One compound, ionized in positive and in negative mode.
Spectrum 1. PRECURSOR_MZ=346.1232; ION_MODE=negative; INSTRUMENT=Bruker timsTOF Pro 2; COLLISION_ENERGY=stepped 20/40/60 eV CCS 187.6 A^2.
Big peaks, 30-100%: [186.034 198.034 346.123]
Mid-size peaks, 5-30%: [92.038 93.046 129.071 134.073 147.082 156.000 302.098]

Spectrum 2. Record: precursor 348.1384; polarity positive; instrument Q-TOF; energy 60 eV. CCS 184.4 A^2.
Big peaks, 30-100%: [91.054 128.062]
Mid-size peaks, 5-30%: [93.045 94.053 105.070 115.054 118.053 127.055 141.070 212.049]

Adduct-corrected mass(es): 347.1305 from 346.1232 as [M-H]-, 347.1311 from 348.1384 as [M+H]+.
FORMULA: C17H21N3O3S
FRAGMENTS: from the [M+H]+ precursor, 128.062 C10H8+; 127.055 C10H7+; 115.054 C9H7+; 94.053 C5H6N2+; 91.054 C7H7+
SMILES: c1(NCC2(c3ccccc3)CC(O)C2)ccc(S(=O)(=O)NC)cn1
